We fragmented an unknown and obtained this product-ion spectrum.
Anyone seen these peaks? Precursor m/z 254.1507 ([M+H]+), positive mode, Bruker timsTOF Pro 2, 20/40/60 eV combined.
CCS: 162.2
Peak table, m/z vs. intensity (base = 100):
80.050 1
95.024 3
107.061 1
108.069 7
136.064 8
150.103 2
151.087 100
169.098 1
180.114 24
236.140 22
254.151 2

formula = C12H19N3O3
smiles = CC(CNC(=O)c1cc(C(C)(C)C)n[nH]1)C(=O)O
name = 3-[(3-tert-butyl-1H-pyrazol-5-yl)formamido]-2-methylpropanoic acid
